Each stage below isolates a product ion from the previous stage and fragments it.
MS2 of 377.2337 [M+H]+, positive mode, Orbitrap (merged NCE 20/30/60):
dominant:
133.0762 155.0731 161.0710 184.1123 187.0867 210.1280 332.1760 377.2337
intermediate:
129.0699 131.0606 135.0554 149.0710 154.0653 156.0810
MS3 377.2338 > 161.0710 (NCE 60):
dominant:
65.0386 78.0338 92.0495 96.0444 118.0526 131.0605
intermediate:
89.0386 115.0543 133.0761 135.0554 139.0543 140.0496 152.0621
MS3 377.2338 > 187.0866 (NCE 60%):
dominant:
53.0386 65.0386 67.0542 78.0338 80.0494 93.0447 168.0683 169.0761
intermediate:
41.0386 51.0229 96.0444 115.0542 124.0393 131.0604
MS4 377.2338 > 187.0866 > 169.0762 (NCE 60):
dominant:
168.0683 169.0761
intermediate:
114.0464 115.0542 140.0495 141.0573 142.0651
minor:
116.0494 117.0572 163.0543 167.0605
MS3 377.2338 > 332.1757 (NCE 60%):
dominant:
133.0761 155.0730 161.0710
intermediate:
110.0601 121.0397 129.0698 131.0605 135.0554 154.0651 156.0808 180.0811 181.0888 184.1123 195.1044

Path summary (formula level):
C23H29N4O+ -(C14H20N2)-> C9H9N2O+
C23H29N4O+ -(C12H18N2)-> C11H11N2O+ -(H2O)-> C11H9N2+
C23H29N4O+ -(C2H7N)-> C21H22N3O+
{"formula": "C23H28N4O", "smiles": "C(C)c1cccc2c(C3CCN(c4ncccc4C(=O)N(C)C)CC3)c[nH]c12"}
